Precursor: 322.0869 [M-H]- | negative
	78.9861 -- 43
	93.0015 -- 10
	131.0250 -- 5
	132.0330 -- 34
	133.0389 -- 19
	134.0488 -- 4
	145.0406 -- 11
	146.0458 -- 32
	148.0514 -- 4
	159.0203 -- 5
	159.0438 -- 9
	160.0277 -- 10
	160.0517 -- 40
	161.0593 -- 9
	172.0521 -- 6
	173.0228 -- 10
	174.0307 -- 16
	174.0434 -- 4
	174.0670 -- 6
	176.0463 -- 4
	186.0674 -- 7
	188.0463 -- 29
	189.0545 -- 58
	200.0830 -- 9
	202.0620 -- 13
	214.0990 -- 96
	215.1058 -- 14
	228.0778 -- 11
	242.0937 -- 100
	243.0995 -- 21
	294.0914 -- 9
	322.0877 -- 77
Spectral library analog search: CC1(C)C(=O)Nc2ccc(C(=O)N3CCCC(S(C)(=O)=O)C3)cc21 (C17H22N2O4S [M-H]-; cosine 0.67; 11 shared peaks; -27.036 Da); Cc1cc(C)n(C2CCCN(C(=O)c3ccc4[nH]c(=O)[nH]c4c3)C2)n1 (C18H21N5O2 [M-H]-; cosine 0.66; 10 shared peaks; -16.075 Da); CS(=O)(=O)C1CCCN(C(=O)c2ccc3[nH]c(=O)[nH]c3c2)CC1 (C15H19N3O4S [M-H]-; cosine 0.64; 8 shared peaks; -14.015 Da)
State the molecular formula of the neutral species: C14H17N3O4S
Translate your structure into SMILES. CS(=O)(=O)CC1CCN(C(=O)c2c[nH]nc2-c2ccoc2)C1
Instrument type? Bruker timsTOF Pro 2
Which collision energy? 40 eV
Collision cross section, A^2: 168.1
